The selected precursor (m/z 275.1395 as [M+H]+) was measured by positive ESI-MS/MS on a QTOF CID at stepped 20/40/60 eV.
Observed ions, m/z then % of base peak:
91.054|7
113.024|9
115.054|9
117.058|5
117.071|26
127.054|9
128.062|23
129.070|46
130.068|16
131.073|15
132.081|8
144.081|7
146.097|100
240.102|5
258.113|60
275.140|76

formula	C15H18N2O3
smiles	NCC1c2ccccc2CCN1C(=O)C1CC1C(=O)O
name	rac-(1R,2R)-2-[1-(aminomethyl)-1,2,3,4-tetrahydroisoquinoline-2-carbonyl]cyclopropane-1-carboxylic acid
